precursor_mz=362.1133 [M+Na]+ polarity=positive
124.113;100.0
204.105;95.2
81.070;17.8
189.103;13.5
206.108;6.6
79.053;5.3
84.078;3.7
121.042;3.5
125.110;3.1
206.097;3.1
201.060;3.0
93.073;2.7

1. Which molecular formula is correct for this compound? C15H21N3O4S
2. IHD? 7
3. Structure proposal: O=S(C)(=O)C1CCCCC1N(C)Cc1nc(-c2ccoc2)no1
4. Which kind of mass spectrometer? Bruker timsTOF Pro 2
5. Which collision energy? 40 eV
6. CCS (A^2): 180.3
